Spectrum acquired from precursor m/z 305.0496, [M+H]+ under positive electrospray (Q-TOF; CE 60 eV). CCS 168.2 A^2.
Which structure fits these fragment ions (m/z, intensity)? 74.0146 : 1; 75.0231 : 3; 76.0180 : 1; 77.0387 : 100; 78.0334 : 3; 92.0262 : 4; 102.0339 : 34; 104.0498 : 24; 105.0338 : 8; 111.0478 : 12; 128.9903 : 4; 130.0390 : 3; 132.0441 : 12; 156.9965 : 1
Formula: C15H10ClFN2O2
Substructures: amide; benzene ring; aryl fluoride; aryl chloride
Candidate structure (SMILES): c12ccccc1onc2CC(=O)Nc1ccc(Cl)c(F)c1
